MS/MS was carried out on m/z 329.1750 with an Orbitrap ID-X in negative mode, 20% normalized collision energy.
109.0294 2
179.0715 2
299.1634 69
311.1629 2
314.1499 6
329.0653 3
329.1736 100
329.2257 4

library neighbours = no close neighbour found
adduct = [M-H]-
formula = C20H26O4
precursor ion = C20H25O4-
fragments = 314.1499 C19H22O4-; 299.1634 C19H23O3-
class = Phenylpropanoids and polyketides > Diarylheptanoids > Linear diarylheptanoids
np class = Shikimates and Phenylpropanoids > Diarylheptanoids > Linear diarylheptanoids
smiles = COc1cc(CCC(O)CC(O)CCc2ccccc2)ccc1O
name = 1-(4-hydroxy-3-methoxyphenyl)-7-phenylheptane-3,5-diol
